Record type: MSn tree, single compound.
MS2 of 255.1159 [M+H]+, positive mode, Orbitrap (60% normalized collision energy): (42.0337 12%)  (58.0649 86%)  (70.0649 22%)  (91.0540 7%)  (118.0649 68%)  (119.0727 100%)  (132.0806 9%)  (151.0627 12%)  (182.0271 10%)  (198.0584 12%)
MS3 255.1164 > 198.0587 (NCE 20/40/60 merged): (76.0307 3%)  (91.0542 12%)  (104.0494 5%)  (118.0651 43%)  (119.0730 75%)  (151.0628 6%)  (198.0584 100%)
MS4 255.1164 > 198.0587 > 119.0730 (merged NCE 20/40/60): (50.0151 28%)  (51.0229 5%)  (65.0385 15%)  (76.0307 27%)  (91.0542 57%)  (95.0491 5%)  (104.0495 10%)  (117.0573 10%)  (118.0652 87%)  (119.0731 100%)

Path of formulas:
C12H19N2O2S+ -(C3H7N)-> C9H12NO2S+ -(CH3O2S)-> C8H9N+
- Assigned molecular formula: C12H18N2O2S
- Best-matching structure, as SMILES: CN1CCN(c2ccc(S(C)(=O)=O)cc2)CC1
